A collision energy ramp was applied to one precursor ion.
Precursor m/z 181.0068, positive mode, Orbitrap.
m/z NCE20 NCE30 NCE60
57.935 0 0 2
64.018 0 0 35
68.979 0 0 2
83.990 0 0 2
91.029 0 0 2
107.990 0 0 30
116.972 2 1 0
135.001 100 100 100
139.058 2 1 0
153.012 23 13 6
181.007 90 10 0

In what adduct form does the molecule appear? [M+H]+. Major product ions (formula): 153.012 C6H5N2OS+, 135.001 C6H3N2S+. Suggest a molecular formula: C7H4N2O2S. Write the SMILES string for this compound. O=C(O)c1ncnc2sccc12.
